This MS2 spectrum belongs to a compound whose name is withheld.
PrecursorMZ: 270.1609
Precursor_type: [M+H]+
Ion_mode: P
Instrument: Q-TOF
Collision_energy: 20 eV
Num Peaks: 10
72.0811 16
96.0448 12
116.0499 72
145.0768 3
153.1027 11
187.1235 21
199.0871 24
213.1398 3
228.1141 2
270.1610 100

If [M+H]+ is correct, the neutral compound is 270.1609 - 1.0073 = 269.1536 Da.
The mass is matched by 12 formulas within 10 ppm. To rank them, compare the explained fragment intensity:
C16H19N3O +3.0 ppm, 100%
C9H16FN9 +8.7 ppm, 70%
C8H23N5O3S +5.4 ppm, 27%
Taking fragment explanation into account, C16H19N3O ranks highest (+3.0 ppm; RDBE 9).
Sub-formulas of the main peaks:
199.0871 C12H11N2O+, loss of C4H9N
187.1235 C12H15N2+, loss of C4H5NO
116.0499 C8H6N+, loss of C8H14N2O
96.0448 C5H6NO+, loss of C11H14N2
72.0811 C4H10N+, loss of C12H10N2O
For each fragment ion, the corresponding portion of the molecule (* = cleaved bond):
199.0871 *c1ccc(CN(*)Cc2cc(C)no2)cc1
187.1235 *CN(CCC)Cc1ccc(C#N)cc1
116.0499 *Cc1ccc(C#N)cc1
96.0448 *Cc1cc(C)no1
It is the C16H19N3O compound drawn as CCCN(Cc1ccc(C#N)cc1)Cc1cc(C)no1.
